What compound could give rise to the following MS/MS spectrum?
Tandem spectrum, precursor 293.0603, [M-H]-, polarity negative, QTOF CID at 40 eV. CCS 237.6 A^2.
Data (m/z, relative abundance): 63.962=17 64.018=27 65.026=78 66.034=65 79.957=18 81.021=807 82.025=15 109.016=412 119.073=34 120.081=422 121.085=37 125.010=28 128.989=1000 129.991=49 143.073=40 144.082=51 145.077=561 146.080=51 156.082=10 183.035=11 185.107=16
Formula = C13H14N2O4S
Smiles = Cc1ccc(C)c(NS(=O)(=O)c2c[nH]c(C(=O)O)c2)c1
